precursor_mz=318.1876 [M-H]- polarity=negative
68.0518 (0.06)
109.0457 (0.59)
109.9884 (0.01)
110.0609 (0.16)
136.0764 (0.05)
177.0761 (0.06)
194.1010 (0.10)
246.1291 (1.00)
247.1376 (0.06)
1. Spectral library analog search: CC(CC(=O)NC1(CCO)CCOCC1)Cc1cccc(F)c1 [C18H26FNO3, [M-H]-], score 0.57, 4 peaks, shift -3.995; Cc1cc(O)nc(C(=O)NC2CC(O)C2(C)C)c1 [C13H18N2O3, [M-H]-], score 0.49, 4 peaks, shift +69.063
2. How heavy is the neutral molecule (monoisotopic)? 319.1948
3. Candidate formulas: C19H26FNO2 (+0.4 ppm), C16H27F2NO3 (-3.2 ppm), C22H25NO (+4.0 ppm), C12H23F2N7O (+5.2 ppm), C17H25F4N (+8.0 ppm); 13 CHNOPSFCl formulas within 10 ppm
4. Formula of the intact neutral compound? C19H26FNO2
5. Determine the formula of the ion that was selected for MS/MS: C19H25FNO2-
6. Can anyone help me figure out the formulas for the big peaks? 110.0609 C6H8NO-; 109.0457 C7H6F-; 68.0518 C4H6N-
7. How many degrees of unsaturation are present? 7
8. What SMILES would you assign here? C=CCC1(NC(=O)CC(C)Cc2cccc(F)c2)CCOCC1
9. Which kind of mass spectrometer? Bruker timsTOF Pro 2
10. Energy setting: 40 eV
11. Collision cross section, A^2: 178.8
